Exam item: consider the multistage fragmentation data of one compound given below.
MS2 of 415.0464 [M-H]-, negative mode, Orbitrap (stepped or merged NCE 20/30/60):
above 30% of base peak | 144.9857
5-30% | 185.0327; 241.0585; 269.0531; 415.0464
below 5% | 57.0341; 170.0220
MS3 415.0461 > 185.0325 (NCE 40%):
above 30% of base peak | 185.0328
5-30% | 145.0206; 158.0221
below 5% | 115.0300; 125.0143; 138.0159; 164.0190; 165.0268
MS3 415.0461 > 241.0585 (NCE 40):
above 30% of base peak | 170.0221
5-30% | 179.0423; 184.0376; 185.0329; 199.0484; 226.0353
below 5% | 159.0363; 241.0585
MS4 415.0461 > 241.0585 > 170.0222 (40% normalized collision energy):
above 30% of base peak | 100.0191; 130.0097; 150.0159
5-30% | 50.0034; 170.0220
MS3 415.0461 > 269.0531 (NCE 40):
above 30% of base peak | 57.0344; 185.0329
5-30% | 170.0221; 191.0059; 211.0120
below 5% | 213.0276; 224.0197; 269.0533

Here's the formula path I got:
C18H12ClF4N2O3- -(C10H8ClFO3)-> C8H4F3N2-
formula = C18H13ClF4N2O3
class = Benzenoids > Benzene and substituted derivatives > Trifluoromethylbenzenes
smiles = CC(O)(COc1ccc(Cl)c(F)c1)C(=O)Nc1ccc(C#N)c(C(F)(F)F)c1
name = S-23
